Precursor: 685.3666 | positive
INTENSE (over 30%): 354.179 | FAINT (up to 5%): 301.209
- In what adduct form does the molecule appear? [2M+Na]+
- Elemental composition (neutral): C18H25N3O3
- MS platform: Bruker timsTOF Pro 2
- Which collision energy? 20 eV
- Collision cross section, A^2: 251.6
